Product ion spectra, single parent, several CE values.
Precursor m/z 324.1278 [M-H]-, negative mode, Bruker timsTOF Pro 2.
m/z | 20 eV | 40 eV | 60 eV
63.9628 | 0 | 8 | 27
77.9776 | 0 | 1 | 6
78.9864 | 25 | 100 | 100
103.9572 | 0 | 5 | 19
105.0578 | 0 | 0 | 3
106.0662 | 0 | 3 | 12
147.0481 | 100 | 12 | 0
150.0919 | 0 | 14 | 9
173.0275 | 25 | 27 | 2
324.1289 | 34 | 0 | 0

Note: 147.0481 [C6H11O2S-] is the top peak at low CE, replaced by 78.9864 [CH3O2S-] once the energy is high.
FRAGMENTS: 173.0275 C7H9O3S-; 150.0919 C9H12NO-; 147.0481 C6H11O2S-; 106.0662 C7H8N-; 103.9572 C2O3S-; 78.9864 CH3O2S-; 63.9628 O2S-
FORMULA: C16H23NO4S
NAME: 2-(cyclopentanesulfonyl)-N-[3-(ethoxymethyl)phenyl]acetamide
SMILES: CCOCc1cccc(NC(=O)CS(=O)(=O)C2CCCC2)c1
